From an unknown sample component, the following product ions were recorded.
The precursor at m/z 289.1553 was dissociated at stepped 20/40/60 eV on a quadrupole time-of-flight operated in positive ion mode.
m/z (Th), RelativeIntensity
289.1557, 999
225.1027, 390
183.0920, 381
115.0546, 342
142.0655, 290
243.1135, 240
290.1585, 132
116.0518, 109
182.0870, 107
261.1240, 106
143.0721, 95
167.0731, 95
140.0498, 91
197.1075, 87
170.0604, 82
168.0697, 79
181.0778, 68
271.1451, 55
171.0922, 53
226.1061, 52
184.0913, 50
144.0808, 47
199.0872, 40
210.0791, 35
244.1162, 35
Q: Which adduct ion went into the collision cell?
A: [M+H]+
Q: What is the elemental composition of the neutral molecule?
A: C16H20N2O3
Q: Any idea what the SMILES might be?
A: O(CC)C(=O)c1c(NCC(C)O)nc2ccccc2c1C
